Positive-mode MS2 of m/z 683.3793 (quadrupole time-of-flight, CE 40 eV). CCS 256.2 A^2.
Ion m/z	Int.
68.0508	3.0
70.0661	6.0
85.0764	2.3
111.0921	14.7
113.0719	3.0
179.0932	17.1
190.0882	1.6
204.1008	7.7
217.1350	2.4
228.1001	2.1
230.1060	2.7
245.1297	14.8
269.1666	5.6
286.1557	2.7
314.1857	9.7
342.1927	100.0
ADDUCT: [2M+H]+
NEUTRAL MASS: 341.1852
FORMULA: C18H23N5O2
SMILES: Cc1cc(C)c2c(c1)N(C(=O)c1nnn(C3CCNC3)c1C)CCO2
